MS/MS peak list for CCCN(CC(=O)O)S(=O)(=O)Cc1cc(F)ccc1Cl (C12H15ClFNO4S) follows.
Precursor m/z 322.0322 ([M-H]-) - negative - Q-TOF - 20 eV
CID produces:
1) mass=322.0316, height=675 (C12H14ClFNO4S-)
2) mass=278.0423, height=255 (C11H14ClFNO2S-)
3) mass=264.0266, height=26 (C10H12ClFNO2S-)
4) mass=242.0754, height=337
5) mass=240.0592, height=31
6) mass=206.9687, height=341 (C7H5ClFO2S-)
7) mass=205.9612, height=75 (C7H4ClFO2S-)
8) mass=186.9968, height=31
9) mass=143.0067, height=1000 (C7H5ClF-)
10) mass=116.0715, height=230 (C5H10NO2-)
11) mass=79.9574, height=21 (O3S-)
Collision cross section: 244.2
